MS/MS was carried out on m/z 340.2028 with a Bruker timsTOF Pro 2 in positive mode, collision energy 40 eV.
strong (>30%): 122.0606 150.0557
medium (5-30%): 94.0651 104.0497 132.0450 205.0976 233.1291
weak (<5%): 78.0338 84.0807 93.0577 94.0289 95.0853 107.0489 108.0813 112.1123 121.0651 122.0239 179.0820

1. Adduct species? [M+NH4]+
2. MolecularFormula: C20H22N2O2
3. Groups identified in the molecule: amide; benzene ring; piperidine
4. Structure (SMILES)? NC(=O)C1CCCN(C(=O)C2CC2c2cccc3ccccc23)C1
5. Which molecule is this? 1-[2-(naphthalen-1-yl)cyclopropanecarbonyl]piperidine-3-carboxamide
